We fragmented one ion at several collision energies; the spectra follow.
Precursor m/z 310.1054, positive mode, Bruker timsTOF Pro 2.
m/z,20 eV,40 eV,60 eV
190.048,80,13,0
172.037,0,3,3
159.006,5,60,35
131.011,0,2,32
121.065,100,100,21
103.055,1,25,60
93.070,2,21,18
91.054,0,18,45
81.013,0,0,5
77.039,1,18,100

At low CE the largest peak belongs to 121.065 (C8H9O+); by high CE, 77.039 (C6H5+) is largest.
{"adduct": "[M+H]+", "fragments": "190.048 C8H7F3NO+, 159.006 C7H2F3O+, 131.011 C6H2F3+, 121.065 C8H9O+, 103.055 C8H7+, 93.070 C7H9+, 91.054 C7H7+, 77.039 C6H5+", "formula": "C16H14F3NO2", "smiles": "CC(c1cccc(O)c1)N(C)C(=O)c1ccc(F)c(F)c1F"}
